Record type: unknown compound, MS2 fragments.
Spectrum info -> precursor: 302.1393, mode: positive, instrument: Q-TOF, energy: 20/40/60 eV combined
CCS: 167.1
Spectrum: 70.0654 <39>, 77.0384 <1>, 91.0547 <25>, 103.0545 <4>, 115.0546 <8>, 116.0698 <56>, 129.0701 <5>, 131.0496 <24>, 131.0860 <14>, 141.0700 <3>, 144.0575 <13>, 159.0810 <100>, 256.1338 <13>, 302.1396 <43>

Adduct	[M+H]+
Formula	C17H19NO4
Smiles	CCc1oc2ccccc2c1CC(=O)N1CCCC1C(=O)O
